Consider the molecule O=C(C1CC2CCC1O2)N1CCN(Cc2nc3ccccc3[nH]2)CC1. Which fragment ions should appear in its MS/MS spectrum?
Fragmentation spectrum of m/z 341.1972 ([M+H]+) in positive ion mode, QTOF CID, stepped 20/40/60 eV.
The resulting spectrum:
strong (>30%): 341.198 [C19H25N4O2+] 99.092 [C5H11N2+] 131.061 [C8H7N2+] 217.145 [C12H17N4+] 223.145 [C12H19N2O2+]
medium (5-30%): 79.055 [C6H7+] 81.034 [C5H5O+] 97.065 [C6H9O+] 211.145 [C11H19N2O2+] 87.092 [C4H11N2+] 77.039 [C6H5+] 104.050 [C7H6N+]
weak (<5%): 70.066 [C4H8N+] 125.061 [C7H9O2+] 168.103 [C9H14NO2+]
